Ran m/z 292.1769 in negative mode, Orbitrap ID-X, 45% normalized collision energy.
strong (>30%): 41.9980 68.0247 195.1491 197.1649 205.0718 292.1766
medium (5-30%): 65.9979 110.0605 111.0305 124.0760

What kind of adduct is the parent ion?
[M-H]-
neutral_monoisotopic_mass:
293.1852
What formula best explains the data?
C14H23N5O2
Elemental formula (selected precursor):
C14H22N5O2-
SMILES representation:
CC(C)C(C)NC(=O)C1CCN(C(=O)c2cn[nH]n2)CC1
